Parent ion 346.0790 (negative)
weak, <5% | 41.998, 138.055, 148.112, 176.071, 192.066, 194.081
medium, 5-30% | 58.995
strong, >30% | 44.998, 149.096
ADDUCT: [M+HCOO]-
FORMULA: C13H19NO3S2
FRAGMENTS: 58.995 C2H3S-
INSTRUMENT: Orbitrap ID-X
COLLISION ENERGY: NCE 60
